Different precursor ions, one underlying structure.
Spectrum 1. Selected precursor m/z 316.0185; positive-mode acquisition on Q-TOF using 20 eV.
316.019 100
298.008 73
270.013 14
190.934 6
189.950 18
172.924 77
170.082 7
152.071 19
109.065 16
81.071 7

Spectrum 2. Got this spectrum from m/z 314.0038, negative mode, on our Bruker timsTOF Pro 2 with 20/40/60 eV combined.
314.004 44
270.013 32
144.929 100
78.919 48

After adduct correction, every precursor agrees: 315.0112 from 316.0185 as [M+H]+; 315.0111 from 314.0038 as [M-H]-.
- Suggest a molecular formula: C12H14BrNO4
- What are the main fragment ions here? from the [M-H]- precursor, 270.013 C11H13BrNO2-; 144.929 C4H2BrO-; 78.919 Br-
- Resolved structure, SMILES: CC1CCC(C(=O)O)CN1C(=O)c1occc1Br
